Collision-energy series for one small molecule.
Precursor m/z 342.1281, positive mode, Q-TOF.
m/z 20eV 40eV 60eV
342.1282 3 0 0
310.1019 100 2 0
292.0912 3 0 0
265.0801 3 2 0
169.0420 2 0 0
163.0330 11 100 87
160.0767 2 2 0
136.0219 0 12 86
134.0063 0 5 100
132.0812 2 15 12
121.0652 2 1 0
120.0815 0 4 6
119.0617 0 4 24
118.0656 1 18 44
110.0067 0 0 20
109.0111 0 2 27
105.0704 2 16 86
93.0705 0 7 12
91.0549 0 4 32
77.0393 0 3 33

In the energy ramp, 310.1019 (C17H16N3OS+) starts as the base peak and 134.0063 (C7H4NS+) ends as it.
Question: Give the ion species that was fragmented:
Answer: [M+H]+
Question: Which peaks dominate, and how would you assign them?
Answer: 310.1019 C17H16N3OS+; 163.0330 C8H7N2S+; 134.0063 C7H4NS+; 132.0812 C9H10N+; 118.0656 C8H8N+; 105.0704 C8H9+; 93.0705 C7H9+; 91.0549 C7H7+
Question: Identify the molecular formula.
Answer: C18H19N3O2S
Question: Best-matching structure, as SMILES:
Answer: COCc1ccccc1CNC(=O)Cn1ccc(-c2ccsc2)n1
